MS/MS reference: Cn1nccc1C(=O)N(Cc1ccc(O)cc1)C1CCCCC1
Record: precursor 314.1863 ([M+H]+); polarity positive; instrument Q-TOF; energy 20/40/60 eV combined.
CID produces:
Peak m/z, Intensity [%], ion
77.0387, 9, C6H5+
79.0543, 2, C6H7+
83.0605, 24, C4H7N2+
107.0495, 60, C7H7O+
109.0401, 6, C5H5N2O+
126.0668, 13, C5H8N3O+
138.0668, 3, C6H8N3O+
206.1300, 3, C11H16N3O+
208.1453, 14, C11H18N3O+
232.1091, 4, C12H14N3O2+
314.1868, 100, C18H24N3O2+
